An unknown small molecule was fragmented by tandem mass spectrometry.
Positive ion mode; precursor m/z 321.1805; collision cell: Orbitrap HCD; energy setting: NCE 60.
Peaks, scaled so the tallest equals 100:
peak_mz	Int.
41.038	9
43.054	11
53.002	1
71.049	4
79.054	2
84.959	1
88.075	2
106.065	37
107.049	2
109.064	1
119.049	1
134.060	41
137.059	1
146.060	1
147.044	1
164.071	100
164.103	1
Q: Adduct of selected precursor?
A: [M+H]+
Q: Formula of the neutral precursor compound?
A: C17H24N2O4
Q: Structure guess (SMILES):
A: O1COc2ccc(C(CNC(=O)C(C)C)N3CCOCC3)cc21
